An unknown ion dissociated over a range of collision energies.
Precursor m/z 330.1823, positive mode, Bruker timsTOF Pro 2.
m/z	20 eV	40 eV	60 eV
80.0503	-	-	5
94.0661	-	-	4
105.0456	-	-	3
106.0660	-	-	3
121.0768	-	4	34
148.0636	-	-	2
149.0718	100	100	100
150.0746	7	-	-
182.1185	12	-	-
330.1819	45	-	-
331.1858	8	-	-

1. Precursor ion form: [M+H]+
2. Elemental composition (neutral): C18H23N3O3
3. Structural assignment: CCc1ccc(C2COCCN2C(=O)Nc2ccc(C)nc2C)o1
